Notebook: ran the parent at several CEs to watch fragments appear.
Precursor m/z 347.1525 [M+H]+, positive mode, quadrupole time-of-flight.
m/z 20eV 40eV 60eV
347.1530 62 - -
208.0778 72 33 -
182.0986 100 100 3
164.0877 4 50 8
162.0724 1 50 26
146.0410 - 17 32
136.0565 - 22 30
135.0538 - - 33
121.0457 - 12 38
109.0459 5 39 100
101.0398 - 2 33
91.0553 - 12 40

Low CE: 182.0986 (C10H13FNO+) most intense. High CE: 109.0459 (C7H6F+) most intense.
- From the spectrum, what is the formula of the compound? C17H19FN4O3
- Structure, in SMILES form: O=C(NCc1nc(C2CC2)no1)N1CCOC(c2ccccc2F)C1
